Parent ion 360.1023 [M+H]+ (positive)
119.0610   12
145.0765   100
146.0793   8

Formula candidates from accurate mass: C13H24F2NO2PS2 (-1.1 ppm), C17H17N3O4S (+2.9 ppm), C8H16F3N9S2 (+7.8 ppm), C16H20F2NO2PS (+8.3 ppm); 104 CHNOPSFCl formulas within 10 ppm. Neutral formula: C17H17N3O4S. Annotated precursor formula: C17H18N3O4S+. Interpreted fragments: 145.0765 C9H9N2+; 119.0610 C7H7N2+. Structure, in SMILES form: Cc1ccn2cc(CNS(=O)(=O)c3ccc4c(c3)OCCO4)nc2c1. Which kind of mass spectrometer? Bruker timsTOF Pro 2. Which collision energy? 40 eV. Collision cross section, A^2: 185.4.
